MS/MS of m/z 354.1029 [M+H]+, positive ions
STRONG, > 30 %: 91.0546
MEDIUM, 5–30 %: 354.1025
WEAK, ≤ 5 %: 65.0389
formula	C17H15N5O2S
fragments	91.0546 C7H7+
smiles	c1(S(=O)(=O)Nc2nncn2Cc2ccccc2)ccc(C#N)cc1C
instrument	Bruker timsTOF Pro 2
collision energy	stepped 20/40/60 eV
ccs	177.5
